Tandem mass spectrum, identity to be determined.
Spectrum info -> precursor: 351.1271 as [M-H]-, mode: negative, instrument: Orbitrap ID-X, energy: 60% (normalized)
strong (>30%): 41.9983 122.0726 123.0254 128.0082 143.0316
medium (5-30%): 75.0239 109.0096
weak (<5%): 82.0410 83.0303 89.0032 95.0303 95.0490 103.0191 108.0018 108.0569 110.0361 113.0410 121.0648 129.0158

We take [M-H]-, so the intact neutral weighs 351.1271 + 1.0073 = 352.1344 Da.
Mass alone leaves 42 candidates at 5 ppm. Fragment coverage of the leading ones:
C16H18F2N4O3 -0.9 ppm, 100%
C11H19ClF2N8O +1.5 ppm, 100%
C9H15F3N10O2 +3.5 ppm, 100%
C13H19F3N4O4 -4.2 ppm, 100%
In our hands C16H18F2N4O3 and C9H15F3N10O2 covered the product ions equally; we went with C16H18F2N4O3 (-0.9 ppm, RDBE 9).
Main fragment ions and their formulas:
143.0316 C7H5F2O-, loss of C9H12N4O2
128.0082 C6H2F2O-, loss of C10H15N4O2
123.0254 C7H4FO-, loss of C9H13FN4O2
122.0726 C6H8N3-, loss of C10H9F2NO3
41.9983 CNO-, loss of C15H17F2N3O2; cyanate
The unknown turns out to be 2,6-difluoro-3-methoxy-N-{[(2R,5S)-5-(3-methyl-1H-1,2,4-triazol-5-yl)oxolan-2-yl]methyl}benzamide; its formula is C16H18F2N4O3 and its SMILES is COc1ccc(F)c(C(=O)NCC2CCC(c3n[nH]c(C)n3)O2)c1F.
